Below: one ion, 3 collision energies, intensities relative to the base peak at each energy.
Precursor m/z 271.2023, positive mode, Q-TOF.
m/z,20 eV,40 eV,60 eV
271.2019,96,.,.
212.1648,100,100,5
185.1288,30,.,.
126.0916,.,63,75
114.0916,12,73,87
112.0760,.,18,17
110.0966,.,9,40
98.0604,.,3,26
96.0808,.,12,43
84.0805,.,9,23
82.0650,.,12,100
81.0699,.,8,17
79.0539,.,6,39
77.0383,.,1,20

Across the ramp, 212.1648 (C12H22NO2+) is the base peak at the low end and 82.0650 (C5H8N+) at the high end.
Q: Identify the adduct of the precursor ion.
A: [M+H]+
Q: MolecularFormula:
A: C14H26N2O3
Q: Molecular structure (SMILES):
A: OC1(CCN2CCCC2(COC)C(=O)NC)CCC1
Q: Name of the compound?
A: 1-[2-(1-hydroxycyclobutyl)ethyl]-2-(methoxymethyl)-N-methylpyrrolidine-2-carboxamide
